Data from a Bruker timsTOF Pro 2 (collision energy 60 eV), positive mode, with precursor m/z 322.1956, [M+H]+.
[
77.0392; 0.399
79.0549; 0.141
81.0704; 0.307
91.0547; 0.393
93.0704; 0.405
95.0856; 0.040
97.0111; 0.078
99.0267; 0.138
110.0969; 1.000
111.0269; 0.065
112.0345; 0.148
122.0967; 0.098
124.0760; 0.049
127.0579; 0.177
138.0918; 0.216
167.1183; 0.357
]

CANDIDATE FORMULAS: C12H22F3N7 (-1.7 ppm), C15H32NO2PS (-2.5 ppm), C17H27N3OS (+2.6 ppm), C19H28ClNO (+7.4 ppm); 19 CHNOPSFCl formulas within 10 ppm
FORMULA: C17H27N3OS
SMILES: Cc1nc(CN2CC3CCCC3(C(N)=O)C2)sc1C(C)(C)C
